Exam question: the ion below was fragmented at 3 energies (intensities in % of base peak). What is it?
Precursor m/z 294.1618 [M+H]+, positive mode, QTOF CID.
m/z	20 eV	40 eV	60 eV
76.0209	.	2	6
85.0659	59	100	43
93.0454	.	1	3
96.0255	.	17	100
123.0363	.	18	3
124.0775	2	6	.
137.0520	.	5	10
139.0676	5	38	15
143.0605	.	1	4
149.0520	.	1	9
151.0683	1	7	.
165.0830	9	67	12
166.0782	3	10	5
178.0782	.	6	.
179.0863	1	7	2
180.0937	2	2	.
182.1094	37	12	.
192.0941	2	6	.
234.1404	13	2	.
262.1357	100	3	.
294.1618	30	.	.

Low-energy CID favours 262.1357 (C14H17FN3O+), whereas high-energy CID favours 96.0255 (C5H3FN+).
Fragments: 262.1357 C14H17FN3O+; 234.1404 C13H17FN3+; 182.1094 C9H13FN3+; 166.0782 C8H9FN3+; 165.0830 C9H10FN2+; 139.0676 C7H8FN2+; 123.0363 C6H4FN2+; 96.0255 C5H3FN+
Formula: C15H20FN3O2
Smiles: COC1(C(=O)N2CCN(c3cccc(F)n3)CC2)CCC1
